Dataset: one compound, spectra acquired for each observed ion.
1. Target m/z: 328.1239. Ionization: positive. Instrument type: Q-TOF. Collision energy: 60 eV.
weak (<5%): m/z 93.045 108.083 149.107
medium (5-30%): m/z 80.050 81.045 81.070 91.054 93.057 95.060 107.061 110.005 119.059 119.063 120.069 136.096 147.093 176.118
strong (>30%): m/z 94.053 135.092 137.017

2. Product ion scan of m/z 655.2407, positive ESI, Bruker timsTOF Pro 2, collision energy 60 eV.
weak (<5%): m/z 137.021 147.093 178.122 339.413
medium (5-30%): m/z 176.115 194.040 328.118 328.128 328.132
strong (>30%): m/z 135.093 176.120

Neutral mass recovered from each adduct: 327.1166 from 328.1239 as [M+H]+; 327.1167 from 655.2407 as [2M+H]+.
{"formula": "C16H17N5OS", "fragments": "from the [M+H]+ precursor, 147.093 C9H11N2+; 137.017 C6H5N2S+; 135.092 C8H11N2+; 94.053 C5H6N2+; 93.057 C6H7N+", "smiles": "c1cc(-c2noc(CN3CCc4c(ncn4C4CC4)C3)n2)cs1"}
